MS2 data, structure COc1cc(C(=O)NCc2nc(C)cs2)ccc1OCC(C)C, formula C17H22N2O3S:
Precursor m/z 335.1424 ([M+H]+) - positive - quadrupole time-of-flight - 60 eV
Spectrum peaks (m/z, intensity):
65.0386;105, 67.0543;83, 77.0387;327 C6H5+, 80.0258;92, 93.0336;174 C6H5O+, 95.0494;78 C6H7O+, 108.0209;733, 123.0445;999 C7H7O2+, 136.0162;93, 151.0397;972 C8H7O3+
